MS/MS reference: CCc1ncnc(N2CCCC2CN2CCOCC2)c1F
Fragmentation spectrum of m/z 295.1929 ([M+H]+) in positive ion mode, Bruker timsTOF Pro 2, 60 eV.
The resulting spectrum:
[82.066 : 16 (C5H8N+), 98.041 : 27, 125.051 : 75 (C6H6FN2+), 139.054 : 20, 142.078 : 18 (C6H9FN3+), 151.055 : 32, 154.078 : 100 (C7H9FN3+), 165.070 : 41, 166.078 : 59 (C8H9FN3+), 180.094 : 69 (C9H11FN3+), 193.102 : 63, 208.125 : 56 (C11H15FN3+)]
Collision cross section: 166.3
